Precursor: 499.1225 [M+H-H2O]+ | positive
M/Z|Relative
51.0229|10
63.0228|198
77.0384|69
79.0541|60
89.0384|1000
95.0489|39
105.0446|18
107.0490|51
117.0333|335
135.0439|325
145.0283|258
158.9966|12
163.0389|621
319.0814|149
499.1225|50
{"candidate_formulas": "C17H34ClFO10S2 (-1.6 ppm), C20H32ClF2N2O3PS2 (+1.8 ppm), C25H24O12 (-1.9 ppm), C29H25ClN2O3S (-3.2 ppm); 285 CHNOPSFCl formulas within 5 ppm", "formula": "C25H24O12", "precursor_ion": "C25H23O11+", "fragments": "319.0814 C16H15O7+, 163.0389 C9H7O3+, 145.0283 C9H5O2+, 135.0439 C8H7O2+, 117.0333 C8H5O+, 89.0384 C7H5+, 77.0384 C6H5+, 63.0228 C5H3+", "class": "Organooxygen compounds / Alcohols and polyols", "np_class": "Shikimates and Phenylpropanoids / Phenylpropanoids (C6-C3)", "name": "Dicaffeoylquinic acid", "smiles": "O=C(C=Cc1ccc(O)c(O)c1)OC1CC(O)(C(=O)O)CC(OC(=O)C=Cc2ccc(O)c(O)c2)C1O", "main_family": "Asteraceae", "instrument": "Orbitrap ID-X, MSn scans merged into one pseudo-MS2", "collision_energy": "merged NCE 20/30/40/60"}
